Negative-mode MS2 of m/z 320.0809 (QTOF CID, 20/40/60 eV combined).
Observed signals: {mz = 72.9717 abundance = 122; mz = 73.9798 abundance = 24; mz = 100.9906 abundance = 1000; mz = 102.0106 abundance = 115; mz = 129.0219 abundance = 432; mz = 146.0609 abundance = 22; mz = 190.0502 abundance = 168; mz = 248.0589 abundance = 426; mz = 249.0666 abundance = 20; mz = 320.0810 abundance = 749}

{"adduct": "[M-H]-", "formula": "C15H16ClN3O3", "groups": "carboxylic acid, amide, benzene ring, pyrazole, aryl chloride", "smiles": "CCn1ncc(Cl)c1C(=O)NCCc1ccc(C(=O)O)cc1"}
